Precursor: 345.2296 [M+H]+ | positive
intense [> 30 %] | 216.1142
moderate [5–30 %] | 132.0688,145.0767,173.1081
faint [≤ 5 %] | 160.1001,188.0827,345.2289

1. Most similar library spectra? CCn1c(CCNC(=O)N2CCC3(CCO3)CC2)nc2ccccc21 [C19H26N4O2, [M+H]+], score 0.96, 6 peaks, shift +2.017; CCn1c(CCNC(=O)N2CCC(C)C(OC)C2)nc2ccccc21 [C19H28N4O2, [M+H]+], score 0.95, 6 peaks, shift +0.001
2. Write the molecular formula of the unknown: C19H28N4O2
3. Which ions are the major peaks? 216.1142 C12H14N3O+; 173.1081 C11H13N2+; 160.1001 C10H12N2+; 145.0767 C9H9N2+; 132.0688 C8H8N2+
4. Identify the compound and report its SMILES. CCn1c(CCNC(=O)N2CCOC(C)(CC)C2)nc2ccccc21
5. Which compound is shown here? 2-ethyl-N-[2-(1-ethyl-1H-1,3-benzodiazol-2-yl)ethyl]-2-methylmorpholine-4-carboxamide
6. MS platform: Bruker timsTOF Pro 2
7. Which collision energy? 20/40/60 eV combined
